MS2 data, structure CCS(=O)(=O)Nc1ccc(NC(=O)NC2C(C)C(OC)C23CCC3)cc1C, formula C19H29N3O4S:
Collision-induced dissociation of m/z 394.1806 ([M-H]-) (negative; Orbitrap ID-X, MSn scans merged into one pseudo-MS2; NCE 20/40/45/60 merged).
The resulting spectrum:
+++ [above 30% of base peak]: m/z 63.9623 [O2S-] 213.0703 [C9H13N2O2S-] 394.1805 [C19H28N3O4S-]
++ [5-30%]: m/z 302.1873 [C17H24N3O2-] 93.0015 [C2H5O2S-] 121.0771 [C7H9N2-] 106.0537 [C6H6N2-]
+ [below 5%]: m/z 184.0311 [C7H8N2O2S-] 52.0192 185.0390 [C7H9N2O2S-] 119.0614 [C7H7N2-] 239.0495 [C10H11N2O3S-]
